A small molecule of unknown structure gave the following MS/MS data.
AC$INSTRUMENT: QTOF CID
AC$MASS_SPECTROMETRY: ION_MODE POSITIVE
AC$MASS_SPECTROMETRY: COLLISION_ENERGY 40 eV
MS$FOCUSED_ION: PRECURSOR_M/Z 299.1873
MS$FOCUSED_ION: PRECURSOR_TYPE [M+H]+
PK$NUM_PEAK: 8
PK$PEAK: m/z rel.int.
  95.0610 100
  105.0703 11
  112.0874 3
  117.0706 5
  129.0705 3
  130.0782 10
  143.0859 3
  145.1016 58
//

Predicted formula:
C17H22N4O
List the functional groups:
urea, benzene ring, imidazole
Any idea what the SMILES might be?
Cc1ccc2c(c1)C(NC(=O)NCc1cn(C)cn1)C(C)C2
